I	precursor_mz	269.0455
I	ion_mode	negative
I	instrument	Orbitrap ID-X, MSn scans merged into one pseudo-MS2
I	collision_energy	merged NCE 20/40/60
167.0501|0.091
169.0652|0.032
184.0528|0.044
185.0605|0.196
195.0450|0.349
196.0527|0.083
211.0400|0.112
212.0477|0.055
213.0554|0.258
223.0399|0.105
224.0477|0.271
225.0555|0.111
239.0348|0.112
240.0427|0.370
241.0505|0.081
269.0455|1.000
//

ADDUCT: [M-H]-
FORMULA: C15H10O5
SMILES: O=c1c(-c2ccc(O)cc2)coc2cc(O)c(O)cc12
NAME: 6,7,4'-Trihydroxyisoflavone
REPORTED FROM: Capsicum annuum
